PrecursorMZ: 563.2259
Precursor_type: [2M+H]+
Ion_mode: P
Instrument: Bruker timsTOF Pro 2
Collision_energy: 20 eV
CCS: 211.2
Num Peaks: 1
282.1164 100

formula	C14H19NO3S
smiles	Cc1cscc1C(=O)N1CCCCC1CCC(=O)O
name	3-[1-(4-methylthiophene-3-carbonyl)piperidin-2-yl]propanoic acid
